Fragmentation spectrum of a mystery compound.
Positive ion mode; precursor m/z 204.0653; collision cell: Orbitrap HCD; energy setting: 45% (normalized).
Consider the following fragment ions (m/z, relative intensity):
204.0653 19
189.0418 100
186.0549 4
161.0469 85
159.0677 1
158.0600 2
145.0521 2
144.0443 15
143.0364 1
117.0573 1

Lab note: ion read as [M+H]+, so M = 204.0653 - 1.0073 = 203.0580 Da.
Searched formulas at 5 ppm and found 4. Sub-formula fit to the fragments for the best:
C9H11F2NS 0.0 ppm, 48%
C11H9NO3 -1.1 ppm, 100%
C5H10N5O2P +4.0 ppm, 49%
The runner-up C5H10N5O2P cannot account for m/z 158.0600, which C11H9NO3 explains as C10H8NO+.
The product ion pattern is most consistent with C11H9NO3 (mass error -1.1 ppm, RDBE 8).
Working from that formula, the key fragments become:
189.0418 C10H7NO3+, loss of a methyl radical (CH3)
186.0549 C11H8NO2+, loss of water (H2O)
161.0469 C9H7NO2+, loss of C2H3O
144.0443 C9H6NO+, loss of C2H4O2
Interpreted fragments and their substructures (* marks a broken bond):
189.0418 *Oc1ccc(C(=O)O)c2cnccc12
186.0549 *C(=O)c1ccc(OC)c2ccncc12
144.0443 *Oc1ccc(*)c2cnccc12
Conclusion: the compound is O=C(O)c1ccc(OC)c2ccncc12, formula C11H9NO3.
